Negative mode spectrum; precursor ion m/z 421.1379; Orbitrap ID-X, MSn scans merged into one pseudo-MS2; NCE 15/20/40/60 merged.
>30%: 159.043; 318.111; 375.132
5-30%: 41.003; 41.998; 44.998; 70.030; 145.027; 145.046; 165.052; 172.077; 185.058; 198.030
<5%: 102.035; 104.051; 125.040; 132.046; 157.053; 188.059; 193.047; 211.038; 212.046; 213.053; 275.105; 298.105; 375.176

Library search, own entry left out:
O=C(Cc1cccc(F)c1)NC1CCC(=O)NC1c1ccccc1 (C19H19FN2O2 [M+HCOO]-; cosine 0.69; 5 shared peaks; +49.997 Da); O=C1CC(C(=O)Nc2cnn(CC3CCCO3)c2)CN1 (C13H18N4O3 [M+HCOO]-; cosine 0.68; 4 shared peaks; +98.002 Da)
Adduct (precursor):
[M+HCOO]-
Exact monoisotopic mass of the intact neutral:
376.1399
Possible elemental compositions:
C20H19F3N2O2 (-0.4 ppm), C11H21F4N6O2P (-0.7 ppm), C15H20ClF3N6 (+1.8 ppm); 54 CHNOPSFCl formulas within 5 ppm
Formula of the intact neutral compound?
C20H19F3N2O2
Which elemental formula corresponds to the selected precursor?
C21H20F3N2O4-
Interpreted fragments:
375.132 C20H18F3N2O2-, 318.111 C18H15F3NO-, 159.043 C8H6F3-
Characteristic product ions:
41.998 = cyanate
Enter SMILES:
c1ccc(C(NC(=O)C2CC2c2ccc(C(F)(F)F)cc2)C(=O)NC)cc1
